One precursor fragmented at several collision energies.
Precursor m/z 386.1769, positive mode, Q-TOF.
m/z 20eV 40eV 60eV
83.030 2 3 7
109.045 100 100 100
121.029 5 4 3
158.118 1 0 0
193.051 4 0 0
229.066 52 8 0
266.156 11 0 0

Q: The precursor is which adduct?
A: [M+H]+
Q: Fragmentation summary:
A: 229.066 C14H10FO2+, 109.045 C7H6F+
Q: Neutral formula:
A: C22H24FNO4
Q: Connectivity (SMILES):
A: CC(OC(=O)c1ccccc1OCc1ccc(F)cc1)C(=O)NC1CCCC1
